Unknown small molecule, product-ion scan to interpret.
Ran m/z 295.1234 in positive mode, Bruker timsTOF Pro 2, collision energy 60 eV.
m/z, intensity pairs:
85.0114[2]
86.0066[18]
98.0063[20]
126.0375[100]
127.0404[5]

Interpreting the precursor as [M+H]+ gives M = 295.1234 - 1.0073, i.e. 294.1161 Da.
Mass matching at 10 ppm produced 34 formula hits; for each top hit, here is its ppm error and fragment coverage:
C7H17F3N4O5 +3.5 ppm, 100%
C13H18N4O2S +3.7 ppm, 100%
C15H16F2N2O2 -6.3 ppm, 100%
Both C13H18N4O2S and C7H17F3N4O5 annotate the same product ions, yet the formula is C13H18N4O2S (+3.7 ppm, RDBE 7).
Which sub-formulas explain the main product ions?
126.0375 C6H8NS+, loss of C7H11N3O2
86.0066 C3H4NS+, loss of C10H15N3O2
Give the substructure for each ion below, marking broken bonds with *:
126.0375 *C(C)(C)c1nccs1
86.0066 *c1nccs1
Conclusion: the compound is CCc1onc(C)c1NC(=O)NC(C)(C)c1nccs1, formula C13H18N4O2S.
